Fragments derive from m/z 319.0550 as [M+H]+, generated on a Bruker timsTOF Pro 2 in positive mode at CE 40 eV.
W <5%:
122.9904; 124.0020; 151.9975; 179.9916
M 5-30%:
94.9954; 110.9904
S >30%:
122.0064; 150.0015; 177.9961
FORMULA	C15H11FN2O3S
SMILES	COc1cc(F)ccc1NC(=O)c1ncoc1-c1cccs1
